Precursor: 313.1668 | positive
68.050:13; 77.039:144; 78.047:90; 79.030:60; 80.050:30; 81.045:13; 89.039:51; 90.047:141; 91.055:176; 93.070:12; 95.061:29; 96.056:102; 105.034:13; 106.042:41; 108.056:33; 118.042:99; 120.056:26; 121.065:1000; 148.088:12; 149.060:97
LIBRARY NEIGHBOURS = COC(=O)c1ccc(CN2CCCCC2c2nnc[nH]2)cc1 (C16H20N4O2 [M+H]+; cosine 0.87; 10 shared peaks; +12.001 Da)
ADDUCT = [M+H]+
NEUTRAL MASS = 312.1586
CANDIDATE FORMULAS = C14H29FO2S2 (+0.7 ppm), C9H22ClFN8O (+2.0 ppm), C17H20N4O2 (+2.9 ppm), C14H30ClO3P (-8.3 ppm), C15H30Cl2O2 (-8.8 ppm); 31 CHNOPSFCl formulas within 10 ppm
FORMULA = C17H20N4O2
DIAGNOSTIC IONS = 91.055 = benzyl/tropylium, 77.039 = phenyl
GROUPS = ester, methoxy, tertiary amine, benzene ring, piperazine, pyrimidine
SMILES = COC(=O)c1ccc(CN2CCN(c3ncccn3)CC2)cc1
NAME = methyl 4-{[4-(pyrimidin-2-yl)piperazin-1-yl]methyl}benzoate
INSTRUMENT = Bruker timsTOF Pro 2
COLLISION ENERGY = 60 eV
CCS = 181.5
